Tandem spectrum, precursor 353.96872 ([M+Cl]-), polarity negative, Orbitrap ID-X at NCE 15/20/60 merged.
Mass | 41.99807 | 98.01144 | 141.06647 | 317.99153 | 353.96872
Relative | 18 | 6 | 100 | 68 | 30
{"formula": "C10H14BrN3O2S", "neutral_losses": "ClH (hydrogen chloride) to 317.99153", "groups": "amide; urea; thiophene; aryl bromide", "smiles": "CC(C)C(NC(=O)Nc1cscc1Br)C(N)=O"}
